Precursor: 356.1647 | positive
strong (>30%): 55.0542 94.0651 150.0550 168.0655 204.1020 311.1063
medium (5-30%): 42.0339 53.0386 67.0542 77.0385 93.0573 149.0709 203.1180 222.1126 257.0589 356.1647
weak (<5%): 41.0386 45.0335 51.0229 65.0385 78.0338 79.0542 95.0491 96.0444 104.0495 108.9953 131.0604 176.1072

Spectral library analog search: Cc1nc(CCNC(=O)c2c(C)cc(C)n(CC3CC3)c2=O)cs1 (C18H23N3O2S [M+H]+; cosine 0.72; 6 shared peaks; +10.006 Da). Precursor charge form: [M+H]+. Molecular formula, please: C16H25N3O4S. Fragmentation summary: 311.1063 C14H19N2O4S+, 204.1020 C12H14NO2+, 150.0550 C8H8NO2+, 94.0651 C6H8N+, 55.0542 C4H7+. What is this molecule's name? 1-(cyclopropylmethyl)-N-[2-(dimethylsulfamoyl)ethyl]-4,6-dimethyl-2-oxo-1,2-dihydropyridine-3-carboxamide. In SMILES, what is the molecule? Cc1cc(C)n(CC2CC2)c(=O)c1C(=O)NCCS(=O)(=O)N(C)C. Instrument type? Orbitrap ID-X, MSn scans merged into one pseudo-MS2. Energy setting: NCE 20/30/40/60 merged.
